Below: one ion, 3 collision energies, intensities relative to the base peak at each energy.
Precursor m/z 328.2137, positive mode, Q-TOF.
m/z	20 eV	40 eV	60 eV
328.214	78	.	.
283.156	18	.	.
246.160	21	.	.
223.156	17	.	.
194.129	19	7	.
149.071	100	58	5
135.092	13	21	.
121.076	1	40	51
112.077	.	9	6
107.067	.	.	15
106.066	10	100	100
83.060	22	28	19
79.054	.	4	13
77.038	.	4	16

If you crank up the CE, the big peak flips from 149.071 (C8H9N2O+) to 106.066 (C7H8N+).
Which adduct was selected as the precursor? [M+H]+. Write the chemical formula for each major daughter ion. 283.156 C16H19N4O+; 246.160 C14H20N3O+; 223.156 C11H19N4O+; 194.129 C10H16N3O+; 149.071 C8H9N2O+; 135.092 C8H11N2+; 121.076 C7H9N2+; 106.066 C7H8N+. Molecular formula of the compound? C18H25N5O. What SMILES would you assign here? CCN1C(=O)CC(CNCc2cnccc2C)C1c1nccn1C.
